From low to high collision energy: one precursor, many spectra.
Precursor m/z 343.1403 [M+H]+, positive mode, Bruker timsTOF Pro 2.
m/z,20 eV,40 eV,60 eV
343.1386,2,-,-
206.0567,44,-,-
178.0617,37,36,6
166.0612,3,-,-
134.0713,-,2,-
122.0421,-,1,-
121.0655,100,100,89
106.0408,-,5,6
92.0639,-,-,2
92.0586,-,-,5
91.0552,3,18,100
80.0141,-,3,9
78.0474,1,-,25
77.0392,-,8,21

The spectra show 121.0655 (C8H9O+) as the strongest signal at low energy, with 91.0552 (C7H7+) taking its place at high energy.
Assign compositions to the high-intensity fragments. 206.0567 C9H8N3O3+; 178.0617 C8H8N3O2+; 121.0655 C8H9O+; 91.0552 C7H7+; 78.0474 C6H6+; 77.0392 C6H5+. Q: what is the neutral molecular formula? C17H18N4O4. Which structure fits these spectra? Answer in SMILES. c1ccc(CNC(=O)Cn2c(=O)c(C#N)c(C)n(C)c2=O)cc1OC. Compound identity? 2-(5-cyano-3,4-dimethyl-2,6-dioxo-1,2,3,6-tetrahydropyrimidin-1-yl)-N-[(3-methoxyphenyl)methyl]acetamide.
